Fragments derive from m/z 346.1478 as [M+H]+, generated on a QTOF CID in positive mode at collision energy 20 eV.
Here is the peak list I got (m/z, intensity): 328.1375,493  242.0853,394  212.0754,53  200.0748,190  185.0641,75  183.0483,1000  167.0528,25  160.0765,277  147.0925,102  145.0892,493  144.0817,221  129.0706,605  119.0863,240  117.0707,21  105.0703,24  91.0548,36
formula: C19H23NO3S
smiles: CC(C)c1ccc(S(=O)(=O)N2CC(O)CC2c2ccccc2)cc1
name: 5-phenyl-1-[4-(propan-2-yl)benzenesulfonyl]pyrrolidin-3-ol
